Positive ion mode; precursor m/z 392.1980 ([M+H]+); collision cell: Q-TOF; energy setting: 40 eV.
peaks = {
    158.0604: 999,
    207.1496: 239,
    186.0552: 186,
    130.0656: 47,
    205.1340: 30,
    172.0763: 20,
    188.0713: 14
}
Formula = C23H25N3O3
Fragments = 207.1496 C12H19N2O+; 186.0552 C11H8NO2+; 158.0604 C10H8NO+; 130.0656 C9H8N+
Groups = amide; alcohol; aniline nitrogen; benzene ring; pyridine; piperidine
Smiles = O=C(Cc1cc2ccccc2[nH]c1=O)Nc1ccccc1N1CCC(CO)CC1
